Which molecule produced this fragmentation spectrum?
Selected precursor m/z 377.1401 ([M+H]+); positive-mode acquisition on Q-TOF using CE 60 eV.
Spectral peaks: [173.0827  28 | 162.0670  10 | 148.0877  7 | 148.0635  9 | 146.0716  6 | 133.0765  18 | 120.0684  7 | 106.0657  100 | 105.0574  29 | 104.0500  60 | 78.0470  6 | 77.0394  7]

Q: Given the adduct [M+H]+, what is the neutral mass? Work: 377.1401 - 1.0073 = 376.1328 Da.
Taking C16H20N6O3S from the 121 candidates at 10 ppm (+2.8 ppm error, RDBE 10).
How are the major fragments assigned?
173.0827 C9H9N4+, loss of C7H12N2O3S
162.0670 C8H8N3O+, loss of C8H13N3O2S
106.0657 C7H8N+, loss of C9H13N5O3S
105.0574 C7H7N+, loss of C9H14N5O3S
104.0500 C7H6N+, loss of C9H15N5O3S
Explained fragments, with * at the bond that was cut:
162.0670 *c1cccc(-n2cn[nH]c2=O)c1*
106.0657 *Nc1cccc(*)c1C
105.0574 *Nc1cccc(*)c1C
104.0500 *Nc1cccc(*)c1C
Match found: C16H20N6O3S / n1(CC(C)C)cnc(S(=O)(=O)Nc2cccc(-n3cn[nH]c3=O)c2C)c1
